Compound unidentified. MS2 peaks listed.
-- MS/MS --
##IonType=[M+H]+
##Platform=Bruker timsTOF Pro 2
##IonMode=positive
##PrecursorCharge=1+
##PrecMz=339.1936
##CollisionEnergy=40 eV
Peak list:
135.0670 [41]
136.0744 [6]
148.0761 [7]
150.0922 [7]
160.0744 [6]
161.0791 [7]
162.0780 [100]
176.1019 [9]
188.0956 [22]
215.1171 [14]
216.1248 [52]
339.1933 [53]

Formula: C18H22N6O
Smiles: COc1cccc(NC2CCN(c3ccc4nnc(C)n4n3)CC2)c1
